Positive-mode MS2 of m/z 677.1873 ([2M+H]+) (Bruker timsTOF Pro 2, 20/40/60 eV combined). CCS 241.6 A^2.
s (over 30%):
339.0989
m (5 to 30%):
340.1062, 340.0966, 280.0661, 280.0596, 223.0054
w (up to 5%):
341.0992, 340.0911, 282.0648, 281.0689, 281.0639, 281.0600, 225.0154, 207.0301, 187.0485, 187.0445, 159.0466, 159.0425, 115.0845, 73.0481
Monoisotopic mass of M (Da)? 338.0912
What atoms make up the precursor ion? C26H35F6N4O6S2+
Composition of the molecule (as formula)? C13H17F3N2O3S
How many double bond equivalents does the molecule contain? 5
Which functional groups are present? amide, sulfonamide, benzene ring, trifluoromethyl
Enter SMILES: CCN(CC(=O)NC)S(=O)(=O)c1ccc(C)c(C(F)(F)F)c1
